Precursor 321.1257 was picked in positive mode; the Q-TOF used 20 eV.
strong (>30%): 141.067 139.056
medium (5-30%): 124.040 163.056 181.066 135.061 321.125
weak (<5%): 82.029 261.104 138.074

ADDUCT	[M+H]+
FORMULA	C16H17FN2O4
SMILES	Cc1noc(C)c1C(=O)NC(C)(CC(=O)O)c1cccc(F)c1
